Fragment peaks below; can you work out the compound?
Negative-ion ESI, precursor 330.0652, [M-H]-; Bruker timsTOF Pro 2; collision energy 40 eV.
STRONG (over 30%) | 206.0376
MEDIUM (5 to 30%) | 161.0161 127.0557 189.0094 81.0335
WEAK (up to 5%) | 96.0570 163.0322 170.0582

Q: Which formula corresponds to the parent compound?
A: C16H14ClN3O3
Q: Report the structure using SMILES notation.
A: O=C(O)Cn1ccc(NC(=O)C2C3Cc4c(Cl)cccc4C32)n1
